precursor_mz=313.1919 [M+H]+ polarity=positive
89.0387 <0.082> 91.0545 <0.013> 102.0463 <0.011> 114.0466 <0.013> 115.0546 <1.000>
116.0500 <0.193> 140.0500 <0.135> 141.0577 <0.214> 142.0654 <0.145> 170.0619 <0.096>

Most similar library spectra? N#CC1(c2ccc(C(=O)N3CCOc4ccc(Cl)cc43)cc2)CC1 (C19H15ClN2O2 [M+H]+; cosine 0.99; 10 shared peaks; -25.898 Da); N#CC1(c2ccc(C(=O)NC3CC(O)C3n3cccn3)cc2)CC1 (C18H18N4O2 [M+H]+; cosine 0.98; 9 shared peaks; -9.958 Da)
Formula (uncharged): C19H24N2O2
What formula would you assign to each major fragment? 141.0577 C10H7N+, 116.0500 C8H6N+, 115.0546 C9H7+
Present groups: amide; alcohol; nitrile; benzene ring; pyrrolidine
SMILES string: CC(C)C1(CO)CCN(C(=O)c2ccc(C3(C#N)CC3)cc2)C1
Which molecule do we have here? 1-{4-[3-(hydroxymethyl)-3-(propan-2-yl)pyrrolidine-1-carbonyl]phenyl}cyclopropane-1-carbonitrile
Which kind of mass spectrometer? Bruker timsTOF Pro 2
CE: 60 eV
CCS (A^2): 183.7
